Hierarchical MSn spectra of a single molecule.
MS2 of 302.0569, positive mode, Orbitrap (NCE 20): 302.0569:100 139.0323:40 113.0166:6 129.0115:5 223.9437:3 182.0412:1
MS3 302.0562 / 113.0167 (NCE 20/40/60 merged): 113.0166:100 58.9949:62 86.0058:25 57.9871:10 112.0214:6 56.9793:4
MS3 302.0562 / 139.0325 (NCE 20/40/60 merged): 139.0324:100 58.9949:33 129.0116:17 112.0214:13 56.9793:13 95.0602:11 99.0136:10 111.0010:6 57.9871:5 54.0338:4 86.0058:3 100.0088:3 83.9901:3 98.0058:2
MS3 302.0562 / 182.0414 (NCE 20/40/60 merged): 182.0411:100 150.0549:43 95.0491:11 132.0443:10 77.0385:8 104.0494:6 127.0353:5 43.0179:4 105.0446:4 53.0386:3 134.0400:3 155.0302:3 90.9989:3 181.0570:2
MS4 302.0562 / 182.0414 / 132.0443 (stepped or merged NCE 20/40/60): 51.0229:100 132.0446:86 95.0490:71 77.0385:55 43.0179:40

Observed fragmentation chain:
C12H11F3N3OS+, minus C8H6F3NO gives C4H5N2S+
C12H11F3N3OS+, minus C6H4F3NO gives C6H7N2S+
C12H11F3N3OS+, minus C3H5FN2S gives C9H6F2NO+, minus CF2 gives C8H6NO+
{"adduct": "[M+H]+", "formula": "C12H10F3N3OS", "smiles": "FC(F)(F)c1cc(OC2CN(c3nccs3)C2)ccn1"}
